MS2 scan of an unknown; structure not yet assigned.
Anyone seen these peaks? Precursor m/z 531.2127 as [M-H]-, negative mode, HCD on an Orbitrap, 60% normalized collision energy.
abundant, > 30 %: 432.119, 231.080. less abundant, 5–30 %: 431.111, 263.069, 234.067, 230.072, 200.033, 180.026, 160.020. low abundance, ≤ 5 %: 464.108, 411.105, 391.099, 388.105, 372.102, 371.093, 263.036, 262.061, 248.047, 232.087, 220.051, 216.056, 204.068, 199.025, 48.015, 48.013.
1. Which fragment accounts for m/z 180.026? C9H4F2NO-
2. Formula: C29H27F3N6O
3. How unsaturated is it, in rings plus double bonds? 18
4. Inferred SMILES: C1CN(Cc2ccc(NC(=O)c3ccc(C)c(C#Cc4cnc5cccnn45)c3)cc2C(F)(F)F)CCN1C
5. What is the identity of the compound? Ponatinib
